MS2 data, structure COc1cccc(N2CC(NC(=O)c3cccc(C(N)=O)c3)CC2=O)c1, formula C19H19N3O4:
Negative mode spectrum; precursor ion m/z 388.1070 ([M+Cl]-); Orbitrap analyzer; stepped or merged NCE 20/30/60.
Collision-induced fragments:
352.130 / 1.00 | 163.051 / 0.73
41.998 / 0.28 | 388.106 / 0.27
188.071 / 0.07
